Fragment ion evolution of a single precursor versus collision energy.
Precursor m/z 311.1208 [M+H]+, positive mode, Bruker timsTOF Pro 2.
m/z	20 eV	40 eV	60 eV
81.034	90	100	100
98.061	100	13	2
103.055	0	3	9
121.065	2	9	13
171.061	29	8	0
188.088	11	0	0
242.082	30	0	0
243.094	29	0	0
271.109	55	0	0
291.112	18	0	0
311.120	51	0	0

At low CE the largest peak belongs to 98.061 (C5H8NO+); by high CE, 81.034 (C5H5O+) is largest.
fragments	291.112 C15H16FN2O3+; 271.109 C15H15N2O3+; 243.094 C11H13F2N2O2+; 242.082 C14H12NO3+; 171.061 C9H9F2O+; 121.065 C8H9O+; 98.061 C5H8NO+; 81.034 C5H5O+
formula	C15H16F2N2O3
smiles	O=C(NCCc1ccc(OC(F)F)cc1)NCc1ccco1
